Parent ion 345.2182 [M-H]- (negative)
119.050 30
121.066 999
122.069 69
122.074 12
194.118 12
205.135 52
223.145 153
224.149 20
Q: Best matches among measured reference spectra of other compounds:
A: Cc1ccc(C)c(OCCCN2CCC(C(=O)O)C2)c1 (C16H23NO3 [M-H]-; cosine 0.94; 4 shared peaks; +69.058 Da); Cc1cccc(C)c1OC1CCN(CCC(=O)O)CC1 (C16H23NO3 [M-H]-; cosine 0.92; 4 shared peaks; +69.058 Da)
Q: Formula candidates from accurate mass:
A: C20H30N2O3 (-0.5 ppm), C18H27FN6 (-7.6 ppm), C21H28F2N2 (+9.9 ppm); 18 CHNOPSFCl formulas within 10 ppm
Q: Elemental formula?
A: C20H30N2O3
Q: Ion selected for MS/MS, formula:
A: C20H29N2O3-
Q: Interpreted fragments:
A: 223.145 C12H19N2O2-; 205.135 C12H17N2O-; 121.066 C8H9O-
Q: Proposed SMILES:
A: C1(NC(=O)CCOc2ccc(C)c(C)c2)(C(N)=O)CCC(C)(C)CC1
Q: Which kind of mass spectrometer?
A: Bruker timsTOF Pro 2
Q: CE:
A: 40 eV
Q: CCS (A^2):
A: 193.8
